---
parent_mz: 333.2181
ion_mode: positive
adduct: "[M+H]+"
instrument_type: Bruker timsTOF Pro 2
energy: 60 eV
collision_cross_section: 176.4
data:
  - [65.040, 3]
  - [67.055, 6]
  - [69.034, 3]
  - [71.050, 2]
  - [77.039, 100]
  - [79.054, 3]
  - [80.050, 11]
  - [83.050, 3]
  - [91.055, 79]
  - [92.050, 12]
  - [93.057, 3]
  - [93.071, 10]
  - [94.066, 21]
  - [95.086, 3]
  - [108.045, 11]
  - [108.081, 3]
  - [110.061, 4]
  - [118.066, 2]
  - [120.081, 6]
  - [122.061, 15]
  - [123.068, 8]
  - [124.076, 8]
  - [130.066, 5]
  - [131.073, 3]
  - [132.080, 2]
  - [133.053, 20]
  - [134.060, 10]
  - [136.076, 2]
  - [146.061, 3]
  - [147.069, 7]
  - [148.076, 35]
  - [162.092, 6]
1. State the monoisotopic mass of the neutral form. 332.2100
2. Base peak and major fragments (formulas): 148.076 C9H10NO+, 133.053 C8H7NO+, 122.061 C7H8NO+, 108.045 C6H6NO+, 94.066 C6H8N+, 92.050 C6H6N+, 91.055 C7H7+, 77.039 C6H5+
3. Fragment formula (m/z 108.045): C6H6NO+
4. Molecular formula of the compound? C19H28N2O3
5. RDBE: 7
6. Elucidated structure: COC1CC(NCc2ccncc2OCC2CCOC2)C12CCC2
